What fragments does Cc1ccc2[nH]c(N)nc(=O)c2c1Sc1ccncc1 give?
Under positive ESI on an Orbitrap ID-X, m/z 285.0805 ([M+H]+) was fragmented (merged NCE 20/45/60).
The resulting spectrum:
WEAK [0-5%]: m/z 111.0136 [C5H5NS+]	150.0549	175.0740 [C9H9N3O+]	213.0485	225.0366	226.0324	253.0309 [C13H7N3OS+]	267.0703 [C14H11N4S+]
MEDIUM [5-30%]: m/z 80.0492 [C5H6N+]	154.0652	198.0375	236.0823	240.0593 [C13H10N3S+]	241.0433
STRONG [30-100%]: m/z 268.0543 [C14H10N3OS+]	285.0807 [C14H13N4OS+]
